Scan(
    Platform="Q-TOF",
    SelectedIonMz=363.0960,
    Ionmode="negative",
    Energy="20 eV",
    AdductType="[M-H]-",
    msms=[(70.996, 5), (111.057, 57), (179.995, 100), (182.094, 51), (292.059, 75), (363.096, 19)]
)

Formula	C16H20N4O2S2
Smiles	CCNC(=O)N1CCC(NC(=O)c2sc(-c3ccsc3)nc2C)C1
Name	N-[1-(ethylcarbamoyl)pyrrolidin-3-yl]-4-methyl-2-(thiophen-3-yl)-1,3-thiazole-5-carboxamide
